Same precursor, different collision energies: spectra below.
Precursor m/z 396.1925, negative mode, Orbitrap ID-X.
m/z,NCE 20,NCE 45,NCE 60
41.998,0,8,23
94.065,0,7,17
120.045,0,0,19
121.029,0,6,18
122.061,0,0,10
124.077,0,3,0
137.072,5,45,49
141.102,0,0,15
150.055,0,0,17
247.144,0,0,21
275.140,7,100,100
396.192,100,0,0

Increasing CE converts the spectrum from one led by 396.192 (C22H26N3O4-) to one led by 275.140 (C15H19N2O3-).
Which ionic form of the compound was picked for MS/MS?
[M-H]-
What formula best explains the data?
C22H27N3O4
Record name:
N-[(2H-1,3-BENZODIOXOL-5-YL)METHYL]-2-[1-(3,5-DIMETHYL-1H-PYRROLE-2-CARBONYL)PIPERIDIN-4-YL]ACETAMIDE
Structure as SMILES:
Cc1cc(C)c(C(=O)N2CCC(CC(=O)NCc3ccc4c(c3)OCO4)CC2)[nH]1
